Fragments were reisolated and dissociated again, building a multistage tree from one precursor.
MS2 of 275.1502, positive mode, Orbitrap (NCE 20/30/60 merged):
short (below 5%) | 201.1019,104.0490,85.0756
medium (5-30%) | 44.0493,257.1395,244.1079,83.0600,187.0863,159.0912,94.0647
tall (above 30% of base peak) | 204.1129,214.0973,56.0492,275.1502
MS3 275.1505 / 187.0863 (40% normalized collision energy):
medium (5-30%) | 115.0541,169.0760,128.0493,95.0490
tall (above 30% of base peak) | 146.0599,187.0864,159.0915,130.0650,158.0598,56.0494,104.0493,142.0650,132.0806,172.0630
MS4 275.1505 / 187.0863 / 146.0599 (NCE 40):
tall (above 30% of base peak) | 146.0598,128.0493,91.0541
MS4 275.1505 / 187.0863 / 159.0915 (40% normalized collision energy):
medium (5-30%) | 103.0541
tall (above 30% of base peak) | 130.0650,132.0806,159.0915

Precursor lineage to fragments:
C14H19N4O2+, minus C3H8N2O gives C11H11N2O+, minus C2H3N gives C9H8NO+
C14H19N4O2+, minus C3H8N2O gives C11H11N2O+, minus CO gives C10H11N2+
Question: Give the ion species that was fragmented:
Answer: [M+H]+
Question: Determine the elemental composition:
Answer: C14H18N4O2
Question: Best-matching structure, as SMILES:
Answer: CNCC(=O)Nc1c(C)n(C)n(-c2ccccc2)c1=O
